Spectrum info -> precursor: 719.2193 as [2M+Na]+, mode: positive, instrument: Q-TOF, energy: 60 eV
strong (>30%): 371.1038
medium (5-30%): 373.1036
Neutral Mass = 348.1144
Formula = C17H20N2O4S
Fragments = 371.1038 C17H20N2NaO4S+
Smiles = Cc1csc(=O)n1CCC(=O)N(C)Cc1ccc2c(c1)OCCO2
